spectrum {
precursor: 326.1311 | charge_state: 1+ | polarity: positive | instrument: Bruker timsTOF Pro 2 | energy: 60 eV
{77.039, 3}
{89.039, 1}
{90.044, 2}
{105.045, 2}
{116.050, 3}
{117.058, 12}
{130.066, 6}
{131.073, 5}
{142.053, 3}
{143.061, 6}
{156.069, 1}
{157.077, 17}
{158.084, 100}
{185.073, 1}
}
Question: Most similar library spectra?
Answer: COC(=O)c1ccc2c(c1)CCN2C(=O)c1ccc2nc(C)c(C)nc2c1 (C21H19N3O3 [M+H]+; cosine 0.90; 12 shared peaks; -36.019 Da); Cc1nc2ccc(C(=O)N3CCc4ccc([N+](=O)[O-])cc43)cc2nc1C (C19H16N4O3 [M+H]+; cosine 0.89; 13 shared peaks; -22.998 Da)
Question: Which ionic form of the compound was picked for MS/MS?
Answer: [M+H]+
Question: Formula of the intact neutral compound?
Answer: C18H16FN3O2
Question: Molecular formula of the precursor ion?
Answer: C18H17FN3O2+
Question: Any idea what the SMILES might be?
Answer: COc1ccc(NC(=O)c2ccc3nc(C)c(C)nc3c2)cc1F
Question: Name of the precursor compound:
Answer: N-(3-fluoro-4-methoxyphenyl)-2,3-dimethylquinoxaline-6-carboxamide
